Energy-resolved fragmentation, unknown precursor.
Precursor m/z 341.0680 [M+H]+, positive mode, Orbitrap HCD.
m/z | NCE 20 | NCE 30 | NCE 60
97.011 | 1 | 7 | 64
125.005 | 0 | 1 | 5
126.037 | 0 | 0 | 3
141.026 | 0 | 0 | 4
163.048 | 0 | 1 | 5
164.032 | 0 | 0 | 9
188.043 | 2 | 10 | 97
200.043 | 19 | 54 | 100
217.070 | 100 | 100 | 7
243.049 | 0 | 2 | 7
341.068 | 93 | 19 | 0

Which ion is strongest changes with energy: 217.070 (C8H8F3N4+) at the low end, 200.043 (C8H5F3N3+) at the high end.
MS2 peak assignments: 217.070 C8H8F3N4+; 200.043 C8H5F3N3+; 188.043 C7H5F3N3+; 97.011 C5H5S+. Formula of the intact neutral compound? C14H11F3N4OS. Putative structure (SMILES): O=C(Cc1ccsc1)NCc1nnc2cc(C(F)(F)F)ccn12.
